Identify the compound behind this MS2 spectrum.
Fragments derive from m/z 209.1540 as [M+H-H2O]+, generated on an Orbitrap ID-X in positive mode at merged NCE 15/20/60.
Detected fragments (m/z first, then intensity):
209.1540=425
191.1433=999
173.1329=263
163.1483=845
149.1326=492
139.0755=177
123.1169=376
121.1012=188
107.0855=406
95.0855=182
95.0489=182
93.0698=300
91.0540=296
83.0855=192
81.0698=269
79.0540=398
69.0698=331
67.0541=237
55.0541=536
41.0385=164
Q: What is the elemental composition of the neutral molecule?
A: C13H22O3
Q: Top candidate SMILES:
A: CC(O)C(C)CCCCCC1C=CC(=O)O1
Q: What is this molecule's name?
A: (2S)-2-[(6S)-7-hydroxy-6-methyloctyl]-2H-furan-5-one
